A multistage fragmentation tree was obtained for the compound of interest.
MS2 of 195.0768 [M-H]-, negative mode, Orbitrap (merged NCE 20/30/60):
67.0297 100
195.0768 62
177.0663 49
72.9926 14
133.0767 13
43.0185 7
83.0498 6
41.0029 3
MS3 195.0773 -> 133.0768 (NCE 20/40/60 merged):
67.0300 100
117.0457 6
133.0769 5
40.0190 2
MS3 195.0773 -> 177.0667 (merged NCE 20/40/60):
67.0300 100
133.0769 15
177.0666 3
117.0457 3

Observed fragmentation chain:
C9H11N2O3- -(CH2O3)-> C8H9N2-
C9H11N2O3- -(H2O)-> C9H9N2O2-
FORMULA: C9H12N2O3
SMILES: O=C(O)C1CCC(Cn2ccnc2)O1
